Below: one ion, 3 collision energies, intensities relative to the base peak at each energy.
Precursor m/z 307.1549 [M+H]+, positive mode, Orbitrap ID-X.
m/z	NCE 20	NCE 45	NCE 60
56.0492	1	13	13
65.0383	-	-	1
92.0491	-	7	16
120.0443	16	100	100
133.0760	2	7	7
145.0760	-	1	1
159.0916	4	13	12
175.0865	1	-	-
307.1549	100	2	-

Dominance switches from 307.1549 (C18H19N4O+) to 120.0443 (C7H6NO+) across the collision energy range.
- Major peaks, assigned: 159.0916 C10H11N2+; 120.0443 C7H6NO+; 92.0491 C6H6N+; 56.0492 C3H6N+
- Molecular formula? C18H18N4O
- What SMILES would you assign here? Cc1nc2ccccc2n1C1CN(C(=O)Cc2cccnc2)C1
